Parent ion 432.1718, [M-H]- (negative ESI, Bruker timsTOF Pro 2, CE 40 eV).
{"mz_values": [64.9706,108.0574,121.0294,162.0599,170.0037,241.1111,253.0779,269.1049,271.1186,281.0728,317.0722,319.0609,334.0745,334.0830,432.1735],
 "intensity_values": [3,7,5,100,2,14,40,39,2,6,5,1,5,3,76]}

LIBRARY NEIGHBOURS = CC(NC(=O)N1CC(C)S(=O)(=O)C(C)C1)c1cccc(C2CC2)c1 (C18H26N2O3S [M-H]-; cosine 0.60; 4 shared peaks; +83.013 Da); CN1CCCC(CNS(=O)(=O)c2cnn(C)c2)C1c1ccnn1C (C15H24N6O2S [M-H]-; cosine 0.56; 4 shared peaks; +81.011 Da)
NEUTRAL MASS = 433.1784
FORMULA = C20H27N5O4S
FRAGMENTS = 317.0722 C14H13N4O3S-; 269.1049 C14H13N4O2-; 241.1111 C13H13N4O-; 162.0599 C6H12NO2S-; 108.0574 C5H6N3-
GROUPS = amide; methoxy; sulfonamide; benzene ring; piperidine
SMILES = COc1ccc(C(=O)NCc2nnc3n2CCC3)cc1S(=O)(=O)N1CCCCC1C
